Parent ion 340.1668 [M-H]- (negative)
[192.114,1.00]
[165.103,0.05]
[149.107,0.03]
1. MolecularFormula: C19H23N3O3
2. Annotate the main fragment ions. 192.114 C10H14N3O-; 165.103 C9H13N2O-; 149.107 C9H13N2-
3. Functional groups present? carboxylic acid; amide; benzene ring; pyrazole
4. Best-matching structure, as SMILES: O=C(NCC(C(=O)O)c1ccccc1)c1cnn(C2CCCCC2)c1
5. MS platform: Bruker timsTOF Pro 2
6. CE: 40 eV
7. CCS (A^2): 198.4
